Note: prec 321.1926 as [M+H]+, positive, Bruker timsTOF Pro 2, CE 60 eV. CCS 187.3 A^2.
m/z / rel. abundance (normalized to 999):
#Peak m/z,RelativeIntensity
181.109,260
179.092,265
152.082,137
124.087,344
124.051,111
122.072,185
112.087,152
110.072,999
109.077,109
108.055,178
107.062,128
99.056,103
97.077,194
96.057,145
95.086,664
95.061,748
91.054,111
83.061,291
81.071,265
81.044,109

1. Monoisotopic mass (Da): 320.1848
2. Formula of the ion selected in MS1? C16H25N4O3+
3. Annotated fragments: 181.109 C8H13N4O+, 124.087 C6H10N3+, 122.072 C6H8N3+, 110.072 C5H8N3+, 95.086 C7H11+, 95.061 C5H7N2+, 83.061 C4H7N2+, 81.071 C6H9+
4. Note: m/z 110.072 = C5H8N3+
5. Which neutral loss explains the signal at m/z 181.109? C8H12O2
6. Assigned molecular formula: C16H24N4O3
7. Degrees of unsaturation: 7
8. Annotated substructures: amide, lactam, alcohol, piperazine, pyrazole
9. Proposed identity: 4-(2-cyclohexyl-2-hydroxyacetyl)-1-(1-methyl-1H-pyrazol-4-yl)piperazin-2-one
10. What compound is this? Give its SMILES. Cn1cc(N2CCN(C(=O)C(O)C3CCCCC3)CC2=O)cn1
